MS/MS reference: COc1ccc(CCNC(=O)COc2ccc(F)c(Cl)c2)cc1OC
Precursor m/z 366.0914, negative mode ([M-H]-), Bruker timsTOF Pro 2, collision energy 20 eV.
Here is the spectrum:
[121.0290, 6], [136.0523, 8], [136.0573, 4], [144.0036, 3], [144.9868, 37], [144.9909, 6], [202.0080, 100], [308.0846, 33], [308.0923, 6], [366.0861, 2]
